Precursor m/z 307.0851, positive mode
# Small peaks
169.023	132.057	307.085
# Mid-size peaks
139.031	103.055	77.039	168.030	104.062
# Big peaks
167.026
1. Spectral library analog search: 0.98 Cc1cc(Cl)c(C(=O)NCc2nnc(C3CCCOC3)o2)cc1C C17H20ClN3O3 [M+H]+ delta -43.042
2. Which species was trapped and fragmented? [M+H]+
3. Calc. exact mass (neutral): 306.0771
4. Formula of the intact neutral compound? C15H15ClN2O3
5. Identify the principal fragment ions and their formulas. 167.026 C9H8ClO+; 139.031 C8H8Cl+; 103.055 C8H7+; 77.039 C6H5+
6. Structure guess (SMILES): O=C1NC(=O)C2CN(Cc3cc(Cl)cc4c3OCC4)CC12
7. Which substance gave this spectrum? (3aR,6aS)-5-[(5-chloro-2,3-dihydro-1-benzofuran-7-yl)methyl]-octahydropyrrolo[3,4-c]pyrrole-1,3-dione
8. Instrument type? Bruker timsTOF Pro 2
9. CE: stepped 20/40/60 eV
10. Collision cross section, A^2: 168.7
